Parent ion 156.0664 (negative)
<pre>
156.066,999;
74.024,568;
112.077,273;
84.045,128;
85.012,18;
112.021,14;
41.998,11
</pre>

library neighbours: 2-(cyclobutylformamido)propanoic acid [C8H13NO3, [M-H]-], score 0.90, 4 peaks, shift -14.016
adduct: [M-H]-
formula: C7H11NO3
fragments: 112.077 C6H10NO-; 84.045 C4H6NO-; 74.024 C2H4NO2-
smiles: O=C(O)CNC(=O)C1CCC1
instrument: Orbitrap ID-X, MSn scans merged into one pseudo-MS2
collision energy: merged NCE 20/30/40/60
